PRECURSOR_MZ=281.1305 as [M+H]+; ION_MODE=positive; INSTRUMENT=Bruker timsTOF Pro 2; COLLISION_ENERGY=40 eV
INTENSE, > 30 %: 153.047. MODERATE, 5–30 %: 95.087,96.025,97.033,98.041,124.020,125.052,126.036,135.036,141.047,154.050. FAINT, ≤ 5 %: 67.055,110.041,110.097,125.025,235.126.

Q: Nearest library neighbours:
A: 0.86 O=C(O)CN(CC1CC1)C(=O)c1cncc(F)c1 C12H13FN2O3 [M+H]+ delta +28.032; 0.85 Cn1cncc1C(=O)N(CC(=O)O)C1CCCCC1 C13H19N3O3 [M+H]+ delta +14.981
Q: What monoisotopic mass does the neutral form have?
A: 280.1223
Q: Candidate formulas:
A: C14H17FN2O3 (+3.2 ppm), C12H19F3N2S (+4.0 ppm), C7H20N8S2 (-7.2 ppm); 25 CHNOPSFCl formulas within 10 ppm
Q: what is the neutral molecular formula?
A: C14H17FN2O3
Q: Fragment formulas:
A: 153.047 C7H6FN2O+, 126.036 C6H5FNO+, 124.020 C6H3FNO+, 98.041 C5H5FN+, 97.033 C5H4FN+
Q: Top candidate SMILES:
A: O=C(NCC1(C(=O)O)CCCCC1)c1cncc(F)c1
